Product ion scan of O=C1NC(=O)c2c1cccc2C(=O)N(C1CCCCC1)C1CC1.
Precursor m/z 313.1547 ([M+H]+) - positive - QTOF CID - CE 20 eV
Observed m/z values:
m/z: 83.086 174.019 213.066 231.077 313.155
Int.: 24 1000 264 942 51
ion: [C6H11+] [C9H4NO3+] [C12H9N2O2+] [C12H11N2O3+] [C18H21N2O3+]
Collision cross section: 172.2
